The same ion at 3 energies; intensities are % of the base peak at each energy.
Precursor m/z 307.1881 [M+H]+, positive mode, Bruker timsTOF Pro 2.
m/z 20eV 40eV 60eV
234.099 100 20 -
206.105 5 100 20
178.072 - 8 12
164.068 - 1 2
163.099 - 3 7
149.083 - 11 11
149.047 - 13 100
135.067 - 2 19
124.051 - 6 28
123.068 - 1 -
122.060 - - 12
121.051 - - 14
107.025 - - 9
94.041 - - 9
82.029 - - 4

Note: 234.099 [C10H12N5O2+] is the top peak at low CE, replaced by 149.047 [C6H5N4O+] once the energy is high.
Which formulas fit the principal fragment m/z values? 234.099 C10H12N5O2+; 206.105 C9H12N5O+; 178.072 C7H8N5O+; 149.047 C6H5N4O+; 122.060 C7H8NO+; 121.051 C5H5N4+. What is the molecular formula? C14H22N6O2. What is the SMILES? CCN(CC(=O)NC(C)(C)C)c1nc2c(cnn2C)c(=O)[nH]1. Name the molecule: N-tert-butyl-2-[ethyl({1-methyl-4-oxo-1H,4H,5H-pyrazolo[3,4-d]pyrimidin-6-yl})amino]acetamide.
